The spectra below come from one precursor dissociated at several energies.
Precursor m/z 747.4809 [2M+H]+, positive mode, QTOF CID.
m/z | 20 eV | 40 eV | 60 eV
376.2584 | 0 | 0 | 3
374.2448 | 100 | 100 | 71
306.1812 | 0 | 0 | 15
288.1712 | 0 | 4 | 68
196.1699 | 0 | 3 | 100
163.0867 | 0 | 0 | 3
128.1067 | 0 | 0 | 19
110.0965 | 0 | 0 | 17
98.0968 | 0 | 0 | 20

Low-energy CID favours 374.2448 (C21H32N3O3+), whereas high-energy CID favours 196.1699 (C12H22NO+).
Label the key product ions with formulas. 374.2448 C21H32N3O3+; 306.1812 C16H24N3O3+; 288.1712 C16H22N3O2+; 196.1699 C12H22NO+; 128.1067 C7H14NO+; 110.0965 C7H12N+; 98.0968 C6H12N+
What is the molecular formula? C21H31N3O3
In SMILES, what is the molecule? CNC(=O)c1cccc(NC(=O)C(C)N2CCC(OC3CCCC3)CC2)c1
